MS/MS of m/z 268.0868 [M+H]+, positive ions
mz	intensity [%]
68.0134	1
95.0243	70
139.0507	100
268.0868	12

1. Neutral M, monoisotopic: 267.0790
2. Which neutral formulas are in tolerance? C10H13N5O2S (+2.0 ppm), C7H14FN5O3S (-2.3 ppm), C7H11F2N5O4 (+6.0 ppm), C17H14ClN (-7.3 ppm), C12H11F2N3O2 (-9.0 ppm); 21 CHNOPSFCl formulas within 10 ppm
3. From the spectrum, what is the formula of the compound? C10H13N5O2S
4. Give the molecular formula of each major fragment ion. 139.0507 C6H7N2O2+; 95.0243 C4H3N2O+
5. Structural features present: amide, alcohol, pyrazole
6. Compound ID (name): N-(5-ethyl-1,3,4-thiadiazol-2-yl)-1-(2-hydroxyethyl)-1H-pyrazole-4-carboxamide
7. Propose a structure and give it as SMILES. CCc1nnc(NC(=O)c2cnn(CCO)c2)s1
8. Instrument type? Bruker timsTOF Pro 2
9. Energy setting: stepped 20/40/60 eV
10. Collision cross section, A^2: 162.4
